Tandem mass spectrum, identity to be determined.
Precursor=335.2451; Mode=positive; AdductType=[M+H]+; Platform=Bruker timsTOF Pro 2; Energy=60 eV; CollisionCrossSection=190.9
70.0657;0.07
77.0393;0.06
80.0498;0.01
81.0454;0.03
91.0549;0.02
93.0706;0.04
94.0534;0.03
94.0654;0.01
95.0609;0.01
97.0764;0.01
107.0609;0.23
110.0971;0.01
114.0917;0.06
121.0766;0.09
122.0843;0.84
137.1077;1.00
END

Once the [M+H]+ adduct is accounted for, M = 335.2451 - 1.0073 = 334.2378 Da.
Filtering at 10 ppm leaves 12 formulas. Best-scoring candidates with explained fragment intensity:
C18H30N4O2 +2.8 ppm, 100%
C11H27FN10O +7.4 ppm, 84%
C23H30N2 -9.2 ppm, 98%
A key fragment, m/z 114.0917, matches C6H12NO+ derived from C18H30N4O2 and has no counterpart in C23H30N2.
Formula C18H30N4O2 matches the most product ion signal (+2.8 ppm, 6 rings plus double bonds).
Proposed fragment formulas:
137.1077 C8H13N2+, loss of C10H18N2O2
122.0843 C7H10N2+, loss of C11H21N2O2
121.0766 C7H9N2+, loss of C11H22N2O2
114.0917 C6H12NO+, loss of C12H19N3O
107.0609 C6H7N2+, loss of C12H24N2O2
77.0393 C6H5+, loss of C12H26N4O2
70.0657 C4H8N+, loss of C14H23N3O2; pyrrolinium (proline/pyrrolidine immonium)
Here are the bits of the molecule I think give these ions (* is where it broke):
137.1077 *Cc1cc(C(C)(C)C)[nH]n1
122.0843 *c1cc(C(C)(C)C)[nH]n1
121.0766 *c1cc(C(C)(C)C)[nH]n1
114.0917 *CN(*)C1CCOCC1
So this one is 3-{[(5-tert-butyl-1H-pyrazol-3-yl)methyl](methyl)amino}-1-(oxan-4-yl)pyrrolidin-2-one, C18H30N4O2, with SMILES CN(Cc1cc(C(C)(C)C)[nH]n1)C1CCN(C2CCOCC2)C1=O.
